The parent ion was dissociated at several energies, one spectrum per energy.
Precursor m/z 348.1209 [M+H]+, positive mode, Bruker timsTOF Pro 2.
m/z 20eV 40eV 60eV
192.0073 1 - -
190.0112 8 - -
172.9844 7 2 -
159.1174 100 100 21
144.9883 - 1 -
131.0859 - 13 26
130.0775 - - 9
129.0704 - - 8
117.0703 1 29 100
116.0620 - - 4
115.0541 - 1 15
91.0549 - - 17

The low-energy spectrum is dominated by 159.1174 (C12H15+), the high-energy spectrum by 117.0703 (C9H9+).
Molecular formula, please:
C17H21N3OS2
Translate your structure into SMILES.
n1ncsc1SC(C)C(=O)NC(C)c1ccc2c(c1)CCCC2
